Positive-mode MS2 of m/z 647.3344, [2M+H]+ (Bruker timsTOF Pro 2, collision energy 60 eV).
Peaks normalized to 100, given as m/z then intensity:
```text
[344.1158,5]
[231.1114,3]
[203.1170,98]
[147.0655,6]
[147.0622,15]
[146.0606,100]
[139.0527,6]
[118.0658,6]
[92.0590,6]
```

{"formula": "C19H21N3O2", "smiles": "CC(C)(NC(=O)C1CC1c1cccnc1)C(=O)Nc1ccccc1"}
